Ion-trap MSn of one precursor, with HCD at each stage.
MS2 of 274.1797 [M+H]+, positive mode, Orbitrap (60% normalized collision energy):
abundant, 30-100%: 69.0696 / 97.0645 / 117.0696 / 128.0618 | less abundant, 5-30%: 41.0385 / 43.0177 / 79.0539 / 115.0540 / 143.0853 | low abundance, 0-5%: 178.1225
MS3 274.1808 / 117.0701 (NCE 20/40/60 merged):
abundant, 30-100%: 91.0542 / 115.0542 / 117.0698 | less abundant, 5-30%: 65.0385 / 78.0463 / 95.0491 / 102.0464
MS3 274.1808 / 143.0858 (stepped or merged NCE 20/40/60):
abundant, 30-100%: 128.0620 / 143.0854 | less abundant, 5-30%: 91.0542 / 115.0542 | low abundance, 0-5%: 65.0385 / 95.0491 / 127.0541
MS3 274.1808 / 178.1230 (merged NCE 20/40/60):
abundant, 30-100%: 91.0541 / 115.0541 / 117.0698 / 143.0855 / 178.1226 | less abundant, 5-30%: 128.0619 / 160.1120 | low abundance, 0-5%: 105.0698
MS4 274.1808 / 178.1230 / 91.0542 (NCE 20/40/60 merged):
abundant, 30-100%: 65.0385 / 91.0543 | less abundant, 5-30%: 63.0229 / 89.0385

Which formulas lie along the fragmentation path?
C17H24NO2+, minus C8H15NO2 gives C9H9+
C17H24NO2+, minus C6H13NO2 gives C11H11+
C17H24NO2+, minus C6H8O gives C11H16NO+, minus C4H9NO gives C7H7+
FORMULA	C17H23NO2
SMILES	CC1(C)CC1C(=O)NCC1CCC(c2ccccc2)O1
